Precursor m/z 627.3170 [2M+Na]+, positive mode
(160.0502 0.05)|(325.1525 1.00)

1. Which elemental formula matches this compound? C17H22N2O3
2. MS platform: Bruker timsTOF Pro 2
3. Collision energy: 40 eV
4. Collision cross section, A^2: 247.4
